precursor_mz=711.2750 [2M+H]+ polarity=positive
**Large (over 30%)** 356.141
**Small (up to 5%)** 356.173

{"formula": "C19H18FN3O3", "rdbe": "12", "instrument": "Bruker timsTOF Pro 2", "collision_energy": "20 eV", "ccs": "257.6"}
